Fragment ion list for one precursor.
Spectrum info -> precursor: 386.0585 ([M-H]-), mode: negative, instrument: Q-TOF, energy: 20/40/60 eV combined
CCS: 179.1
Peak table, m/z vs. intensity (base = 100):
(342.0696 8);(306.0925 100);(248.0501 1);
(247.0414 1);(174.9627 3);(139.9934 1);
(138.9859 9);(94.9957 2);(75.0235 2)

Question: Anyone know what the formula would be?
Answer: C15H18ClN3O5S
Question: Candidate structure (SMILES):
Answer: COCCn1nc(C)c(NS(=O)(=O)c2ccc(C(=O)O)c(Cl)c2)c1C
